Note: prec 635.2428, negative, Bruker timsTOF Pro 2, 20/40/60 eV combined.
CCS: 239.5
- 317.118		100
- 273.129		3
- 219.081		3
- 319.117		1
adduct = [2M-H]-
neutral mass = 318.1249
formula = C13H22N2O5S
smiles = CC1(C)CN(S(=O)(=O)N2C3CCC2C(C(=O)O)C3)CCO1
